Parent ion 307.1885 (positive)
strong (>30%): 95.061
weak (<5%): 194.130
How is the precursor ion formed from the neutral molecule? [M+H]+
What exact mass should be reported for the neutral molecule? 306.1804
Neutral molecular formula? C14H22N6O2
Fragment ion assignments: 95.061 C5H7N2+
Compound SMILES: CCn1c(C2CC(OC)CN2Cc2ccnn2C)n[nH]c1=O
Instrument: Bruker timsTOF Pro 2
Collision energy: 40 eV
CCS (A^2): 170.2
